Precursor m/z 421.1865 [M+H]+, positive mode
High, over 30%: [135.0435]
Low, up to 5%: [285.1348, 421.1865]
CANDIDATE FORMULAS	C23H24N4O4 (-1.3 ppm), C15H26ClFN8O3 (-1.9 ppm), C17H29ClN4O6 (+4.0 ppm); 71 CHNOPSFCl formulas within 5 ppm
FORMULA	C23H24N4O4
FRAGMENTS	135.0435 C8H7O2+
RDBE	14
SMILES	CCOC(=O)c1nc(N2CCN(Cc3ccc4c(c3)OCO4)CC2)c2ccccc2n1
NAME	ETHYL 4-{4-[(2H-1,3-BENZODIOXOL-5-YL)METHYL]PIPERAZIN-1-YL}QUINAZOLINE-2-CARBOXYLATE
INSTRUMENT	Orbitrap ID-X
COLLISION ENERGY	30% (normalized)
